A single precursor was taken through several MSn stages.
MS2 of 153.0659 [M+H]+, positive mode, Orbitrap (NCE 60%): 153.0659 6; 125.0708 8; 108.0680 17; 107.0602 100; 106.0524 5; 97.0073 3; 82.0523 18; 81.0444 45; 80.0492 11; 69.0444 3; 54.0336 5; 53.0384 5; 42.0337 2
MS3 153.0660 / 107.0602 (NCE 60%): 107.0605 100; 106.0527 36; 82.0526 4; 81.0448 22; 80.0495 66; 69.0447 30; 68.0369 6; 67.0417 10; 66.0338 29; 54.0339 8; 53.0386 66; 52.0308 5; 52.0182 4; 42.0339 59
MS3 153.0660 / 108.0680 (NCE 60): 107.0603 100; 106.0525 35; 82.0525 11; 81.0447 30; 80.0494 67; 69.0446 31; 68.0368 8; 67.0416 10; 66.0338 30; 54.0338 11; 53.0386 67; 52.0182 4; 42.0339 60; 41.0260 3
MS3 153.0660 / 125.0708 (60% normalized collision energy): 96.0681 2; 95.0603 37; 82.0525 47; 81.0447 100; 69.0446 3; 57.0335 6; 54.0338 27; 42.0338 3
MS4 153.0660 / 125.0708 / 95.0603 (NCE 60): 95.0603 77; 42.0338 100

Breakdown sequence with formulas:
C7H9N2O2+, minus CH2O2 gives C6H7N2+
C7H9N2O2+, minus CHO2 gives C6H8N2+
C7H9N2O2+, minus CO gives C6H9N2O+, minus CH2O gives C5H7N2+
FORMULA: C7H8N2O2
SMILES: O=C(O)C1CCc2nccn21
